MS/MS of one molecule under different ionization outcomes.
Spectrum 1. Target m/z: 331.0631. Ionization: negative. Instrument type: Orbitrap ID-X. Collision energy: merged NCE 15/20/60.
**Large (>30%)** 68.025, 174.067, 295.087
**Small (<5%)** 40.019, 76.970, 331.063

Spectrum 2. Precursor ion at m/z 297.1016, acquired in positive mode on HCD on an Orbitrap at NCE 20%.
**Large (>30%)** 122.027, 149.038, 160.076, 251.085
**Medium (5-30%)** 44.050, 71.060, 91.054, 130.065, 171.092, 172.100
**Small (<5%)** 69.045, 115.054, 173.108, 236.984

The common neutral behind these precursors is 296.0937 from 331.0631 as [M+Cl]-; 296.0943 from 297.1016 as [M+H]+.
{"formula": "C12H16N4O3S", "fragments": "from the [M+H]+ precursor, 171.092 C11H11N2+, 122.027 C3H8NO2S+, 91.054 C7H7+, 44.050 C2H6N+", "smiles": "CS(=O)(=O)NCCn1cc(C(O)c2ccccc2)nn1"}
